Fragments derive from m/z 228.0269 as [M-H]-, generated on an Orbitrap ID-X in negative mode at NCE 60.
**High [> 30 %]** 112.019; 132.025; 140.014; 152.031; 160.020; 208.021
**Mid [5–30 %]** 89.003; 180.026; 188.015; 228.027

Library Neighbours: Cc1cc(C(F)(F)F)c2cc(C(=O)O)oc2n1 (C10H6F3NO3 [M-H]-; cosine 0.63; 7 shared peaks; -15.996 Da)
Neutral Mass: 229.0351
Formula: C10H6F3NO2
Smiles: Nc1ccc2c(C(F)(F)F)cc(=O)oc2c1
